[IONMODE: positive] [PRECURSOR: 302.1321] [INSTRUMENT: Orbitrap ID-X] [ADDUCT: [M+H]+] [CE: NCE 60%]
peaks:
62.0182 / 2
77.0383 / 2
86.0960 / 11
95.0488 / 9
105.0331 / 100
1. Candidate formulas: C16H19N3OS (-0.2 ppm), C14H21FNO3P (+1.7 ppm), C12H22ClF2NO3 (-2.7 ppm), C13H20FN3O2S (-4.0 ppm), C11H19F4N3S (+4.1 ppm); 15 CHNOPSFCl formulas within 5 ppm
2. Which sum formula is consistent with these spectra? C16H19N3OS
3. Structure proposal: O=C(Nc1ncc(CN2CCCCC2)s1)c1ccccc1
4. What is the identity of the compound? N-[5-(piperidin-1-ylmethyl)-1,3-thiazol-2-yl]benzamide
